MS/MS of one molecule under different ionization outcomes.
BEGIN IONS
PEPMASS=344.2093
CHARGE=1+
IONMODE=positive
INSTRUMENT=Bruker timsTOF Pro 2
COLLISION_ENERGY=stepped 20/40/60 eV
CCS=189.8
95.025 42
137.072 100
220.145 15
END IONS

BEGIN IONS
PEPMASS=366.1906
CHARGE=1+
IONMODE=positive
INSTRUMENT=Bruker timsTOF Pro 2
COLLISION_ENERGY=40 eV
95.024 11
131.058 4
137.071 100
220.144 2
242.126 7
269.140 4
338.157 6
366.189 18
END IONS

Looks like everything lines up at 343.2020 from 344.2093 as [M+H]+; 343.2014 from 366.1906 as [M+Na]+ neutral.
Q: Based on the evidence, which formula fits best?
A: C18H25N5O2
Q: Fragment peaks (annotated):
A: from the [M+H]+ precursor, 220.145 C12H18N3O+; 137.072 C7H9N2O+; 95.025 C4H3N2O+
Q: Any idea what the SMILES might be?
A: CCCn1cc(C(=O)N2CCCCC2c2nnc(C3CCC3)o2)cn1
